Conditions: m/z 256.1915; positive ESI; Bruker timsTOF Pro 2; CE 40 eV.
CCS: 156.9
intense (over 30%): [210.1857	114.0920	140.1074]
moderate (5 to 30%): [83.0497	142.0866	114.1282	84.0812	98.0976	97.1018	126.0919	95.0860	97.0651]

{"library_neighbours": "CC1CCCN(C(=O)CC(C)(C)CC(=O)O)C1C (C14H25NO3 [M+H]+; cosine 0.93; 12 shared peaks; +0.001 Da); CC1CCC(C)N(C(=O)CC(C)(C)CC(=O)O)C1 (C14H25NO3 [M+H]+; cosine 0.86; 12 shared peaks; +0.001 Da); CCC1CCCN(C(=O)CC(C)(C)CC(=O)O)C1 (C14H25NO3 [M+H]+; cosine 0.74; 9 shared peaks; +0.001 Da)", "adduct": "[M+H]+", "candidate_formulas": "C14H25NO3 (+3.1 ppm), C12H22FN5 (-6.7 ppm), C7H22FN7O2 (+9.1 ppm)", "formula": "C14H25NO3", "fragments": "210.1857 C13H24NO+; 142.0866 C7H12NO2+; 140.1074 C8H14NO+; 114.0920 C6H12NO+; 83.0497 C5H7O+", "smiles": "CC(C)C1CCCN1C(=O)CC(C)(C)CC(=O)O"}
